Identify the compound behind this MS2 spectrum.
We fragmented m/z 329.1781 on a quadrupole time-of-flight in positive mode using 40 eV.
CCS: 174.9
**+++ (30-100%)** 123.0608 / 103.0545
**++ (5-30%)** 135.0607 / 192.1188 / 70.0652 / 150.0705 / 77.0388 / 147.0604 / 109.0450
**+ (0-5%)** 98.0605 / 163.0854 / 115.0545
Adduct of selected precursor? [M+H]+
Candidate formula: C18H21FN4O
Top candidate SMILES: O=C(Cn1cc(C2CC2)nn1)N(CCc1cccc(F)c1)C1CC1
